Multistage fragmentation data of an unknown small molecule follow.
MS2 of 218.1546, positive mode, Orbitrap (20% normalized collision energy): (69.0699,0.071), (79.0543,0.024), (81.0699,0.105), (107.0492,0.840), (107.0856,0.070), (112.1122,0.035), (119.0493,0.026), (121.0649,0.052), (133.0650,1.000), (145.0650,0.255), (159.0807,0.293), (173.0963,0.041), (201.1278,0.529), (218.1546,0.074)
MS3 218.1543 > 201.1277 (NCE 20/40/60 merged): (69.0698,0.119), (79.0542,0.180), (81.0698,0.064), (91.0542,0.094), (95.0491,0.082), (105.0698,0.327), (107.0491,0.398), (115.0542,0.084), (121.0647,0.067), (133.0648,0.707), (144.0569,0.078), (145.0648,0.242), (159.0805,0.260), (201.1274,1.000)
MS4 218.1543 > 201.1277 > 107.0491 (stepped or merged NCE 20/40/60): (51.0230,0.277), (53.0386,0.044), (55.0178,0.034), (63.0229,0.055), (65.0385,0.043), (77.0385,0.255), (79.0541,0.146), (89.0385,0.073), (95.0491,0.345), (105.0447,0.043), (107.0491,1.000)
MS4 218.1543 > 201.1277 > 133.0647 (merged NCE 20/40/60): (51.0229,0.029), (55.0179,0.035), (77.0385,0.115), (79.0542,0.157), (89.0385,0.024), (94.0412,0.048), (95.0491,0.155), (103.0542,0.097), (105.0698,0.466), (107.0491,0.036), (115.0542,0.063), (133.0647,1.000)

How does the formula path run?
C14H20NO+ -(H3N)-> C14H17O+ -(C7H10)-> C7H7O+
C14H20NO+ -(H3N)-> C14H17O+ -(C5H8)-> C9H9O+
What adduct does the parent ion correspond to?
[M+H-H2O]+
MolecularFormula:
C14H21NO2
Deduced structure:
NCC(c1ccc(O)cc1)C1(O)CCCCC1
